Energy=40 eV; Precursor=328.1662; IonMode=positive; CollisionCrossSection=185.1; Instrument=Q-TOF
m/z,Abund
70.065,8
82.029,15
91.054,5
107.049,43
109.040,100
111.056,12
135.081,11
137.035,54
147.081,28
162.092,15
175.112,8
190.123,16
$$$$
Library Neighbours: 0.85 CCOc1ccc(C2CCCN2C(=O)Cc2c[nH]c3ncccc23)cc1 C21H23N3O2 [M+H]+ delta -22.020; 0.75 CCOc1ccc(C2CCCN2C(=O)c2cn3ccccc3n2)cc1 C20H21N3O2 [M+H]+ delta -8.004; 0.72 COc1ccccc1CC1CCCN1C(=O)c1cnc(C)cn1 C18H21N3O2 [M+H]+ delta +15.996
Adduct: [M+H]+
Formula: C18H21N3O3
Fragments: 190.123 C12H16NO+, 147.081 C10H11O+, 137.035 C6H5N2O2+, 109.040 C5H5N2O+, 107.049 C7H7O+
Smiles: CCOc1ccc(C2CCCN2C(=O)Cn2cccnc2=O)cc1
